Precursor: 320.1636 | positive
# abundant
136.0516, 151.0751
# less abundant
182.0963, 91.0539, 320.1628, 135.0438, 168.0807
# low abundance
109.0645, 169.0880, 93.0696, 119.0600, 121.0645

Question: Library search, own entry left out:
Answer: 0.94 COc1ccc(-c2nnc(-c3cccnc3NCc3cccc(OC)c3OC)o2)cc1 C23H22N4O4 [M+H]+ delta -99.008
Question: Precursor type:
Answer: [M+H]+
Question: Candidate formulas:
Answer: C13H25N3O4S (-0.8 ppm), C16H21F4NO (+1.2 ppm), C14H18FN7O (+2.0 ppm), C21H21NO2 (-2.8 ppm); 15 CHNOPSFCl formulas within 5 ppm
Question: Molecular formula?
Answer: C21H21NO2
Question: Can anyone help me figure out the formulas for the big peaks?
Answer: 182.0963 C13H12N+, 168.0807 C12H10N+, 151.0751 C9H11O2+, 136.0516 C8H8O2+, 135.0438 C8H7O2+, 109.0645 C7H9O+, 91.0539 C7H7+
Question: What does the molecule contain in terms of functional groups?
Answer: methoxy, aniline nitrogen, benzene ring
Question: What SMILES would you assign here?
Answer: c1ccc(OC)c(OC)c1CNc1ccc2c3c(cccc13)CC2
Question: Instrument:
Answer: Orbitrap ID-X
Question: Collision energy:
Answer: stepped or merged NCE 15/20/30/60
